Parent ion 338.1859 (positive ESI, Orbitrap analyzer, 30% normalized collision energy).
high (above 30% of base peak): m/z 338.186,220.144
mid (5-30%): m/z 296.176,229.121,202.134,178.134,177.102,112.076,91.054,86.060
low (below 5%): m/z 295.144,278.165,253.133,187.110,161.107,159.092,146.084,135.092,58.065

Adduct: [M+H]+
Formula: C20H23N3O2
Smiles: CC(=O)N1CCN(c2ccccc2NC(=O)Cc2ccccc2)CC1
